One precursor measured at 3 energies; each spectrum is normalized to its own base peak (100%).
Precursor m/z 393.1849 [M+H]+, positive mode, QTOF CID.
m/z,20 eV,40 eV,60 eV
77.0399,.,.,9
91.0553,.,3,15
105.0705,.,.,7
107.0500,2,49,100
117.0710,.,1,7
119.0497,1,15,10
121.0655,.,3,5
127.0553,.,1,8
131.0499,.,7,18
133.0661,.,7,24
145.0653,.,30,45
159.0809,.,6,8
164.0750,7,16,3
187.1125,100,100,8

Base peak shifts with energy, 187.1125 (C13H15O+) first, then 107.0500 (C7H7O+) at the top of the ramp.
1. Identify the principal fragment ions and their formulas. 187.1125 C13H15O+; 164.0750 C6H14NO2S+; 145.0653 C10H9O+; 133.0661 C9H9O+; 131.0499 C9H7O+; 119.0497 C8H7O+; 107.0500 C7H7O+; 91.0553 C7H7+
2. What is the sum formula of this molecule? C20H28N2O4S
3. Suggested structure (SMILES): CC1CCS(=O)(=O)CCN1C(=O)NC1CC2(CCCC2)Oc2ccccc21
